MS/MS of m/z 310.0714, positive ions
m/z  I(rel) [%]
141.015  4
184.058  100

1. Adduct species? [M+H]+
2. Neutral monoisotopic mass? 309.0635
3. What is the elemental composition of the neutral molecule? C15H13F2NO2S
4. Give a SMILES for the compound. O=C(NCCS(=O)c1ccccc1)c1cccc(F)c1F
5. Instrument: Bruker timsTOF Pro 2
6. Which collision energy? 20 eV
7. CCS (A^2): 163.3
